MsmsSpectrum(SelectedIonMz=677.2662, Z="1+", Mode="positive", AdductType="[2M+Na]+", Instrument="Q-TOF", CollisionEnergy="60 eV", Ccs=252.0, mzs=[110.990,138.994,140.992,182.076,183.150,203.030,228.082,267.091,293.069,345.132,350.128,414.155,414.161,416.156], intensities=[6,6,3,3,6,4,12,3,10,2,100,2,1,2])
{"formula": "C18H18FN3O2", "smiles": "O=C(NCc1cccc(NC(=O)c2cccc(F)c2)c1)NC1CC1", "name": "N-(3-{[(cyclopropylcarbamoyl)amino]methyl}phenyl)-3-fluorobenzamide"}
